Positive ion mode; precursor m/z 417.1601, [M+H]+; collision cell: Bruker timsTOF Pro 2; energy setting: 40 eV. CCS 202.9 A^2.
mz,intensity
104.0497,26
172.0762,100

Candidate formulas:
C11H24F4N4O8 (-0.5 ppm), C13H24N10O2S2 (+0.7 ppm), C20H24N4O4S (+2.4 ppm), C18H26F5O3P (-2.8 ppm), C17H34Cl2N2OS2 (+9.3 ppm); 170 CHNOPSFCl formulas within 10 ppm
Molecular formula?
C20H24N4O4S
Annotate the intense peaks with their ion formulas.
172.0762 C11H10NO+
Degrees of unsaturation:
11
Output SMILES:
Cc1nn(Cc2nc(-c3ccccc3)oc2C)c(C)c1S(=O)(=O)N1CCOCC1
